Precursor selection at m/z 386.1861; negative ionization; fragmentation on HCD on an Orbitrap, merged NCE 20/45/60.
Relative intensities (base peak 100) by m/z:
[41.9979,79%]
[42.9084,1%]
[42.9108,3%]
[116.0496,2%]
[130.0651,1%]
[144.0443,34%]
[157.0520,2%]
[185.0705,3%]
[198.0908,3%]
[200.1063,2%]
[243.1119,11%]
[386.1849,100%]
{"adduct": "[M-H]-", "fragments": "243.1119 C14H15N2O2-; 198.0908 C13H12NO-; 185.0705 C11H9N2O-; 144.0443 C9H6NO-; 41.9979 CNO-", "formula": "C24H25N3O2", "class": "Isoquinolones and derivatives", "smiles": "c12ccccc1[nH]cc2CCNC(=O)c1cn(CC(C)C)c(=O)c2ccccc12"}
